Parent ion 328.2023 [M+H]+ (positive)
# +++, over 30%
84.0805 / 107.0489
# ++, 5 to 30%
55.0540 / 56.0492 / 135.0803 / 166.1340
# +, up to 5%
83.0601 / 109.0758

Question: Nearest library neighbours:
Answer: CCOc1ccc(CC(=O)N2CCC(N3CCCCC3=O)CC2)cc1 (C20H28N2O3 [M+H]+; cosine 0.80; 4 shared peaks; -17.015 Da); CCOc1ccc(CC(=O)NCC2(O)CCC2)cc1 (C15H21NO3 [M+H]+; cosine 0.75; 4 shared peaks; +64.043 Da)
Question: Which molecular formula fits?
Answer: C19H25N3O2
Question: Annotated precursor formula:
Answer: C19H26N3O2+
Question: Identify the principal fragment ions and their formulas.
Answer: 166.1340 C9H16N3+, 135.0803 C9H11O+, 107.0489 C7H7O+, 84.0805 C5H10N+, 56.0492 C3H6N+, 55.0540 C4H7+
Question: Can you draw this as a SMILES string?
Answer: CCOc1ccc(CC(=O)N2CCC(c3ccnn3C)CC2)cc1
Question: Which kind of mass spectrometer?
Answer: Orbitrap ID-X
Question: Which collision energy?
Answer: NCE 60
